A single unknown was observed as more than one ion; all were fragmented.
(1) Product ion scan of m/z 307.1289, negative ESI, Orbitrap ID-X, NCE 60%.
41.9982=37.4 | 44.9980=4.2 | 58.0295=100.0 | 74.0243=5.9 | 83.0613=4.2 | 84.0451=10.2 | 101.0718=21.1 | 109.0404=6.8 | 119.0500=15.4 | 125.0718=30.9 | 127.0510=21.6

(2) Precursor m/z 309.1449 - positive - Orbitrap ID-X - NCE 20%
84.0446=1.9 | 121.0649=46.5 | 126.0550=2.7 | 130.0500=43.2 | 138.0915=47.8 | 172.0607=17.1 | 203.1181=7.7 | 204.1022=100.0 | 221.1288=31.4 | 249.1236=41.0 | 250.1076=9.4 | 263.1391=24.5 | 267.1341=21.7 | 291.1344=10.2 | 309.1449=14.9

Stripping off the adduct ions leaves 308.1362 from 307.1289 as [M-H]-, 308.1376 from 309.1449 as [M+H]+.
FORMULA	C15H20N2O5
FRAGMENTS	from the [M+H]+ precursor, 249.1236 C13H17N2O3+, 204.1022 C12H14NO2+, 138.0915 C8H12NO+, 130.0500 C5H8NO3+, 121.0649 C8H9O+
SMILES	CC(=O)NC(CCC(=O)O)C(=O)NCCc1ccc(O)cc1
